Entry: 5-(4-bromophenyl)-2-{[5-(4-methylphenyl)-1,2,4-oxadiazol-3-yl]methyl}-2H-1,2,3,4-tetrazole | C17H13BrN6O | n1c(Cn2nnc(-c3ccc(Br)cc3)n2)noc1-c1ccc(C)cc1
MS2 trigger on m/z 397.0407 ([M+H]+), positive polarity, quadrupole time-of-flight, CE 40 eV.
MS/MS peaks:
up to 5%: 142.066, 146.061. 5 to 30%: 119.050, 91.055 [C7H7+], 117.058, 181.962. over 30%: 143.074, 173.072 [C10H9N2O+].
Collision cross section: 194.3
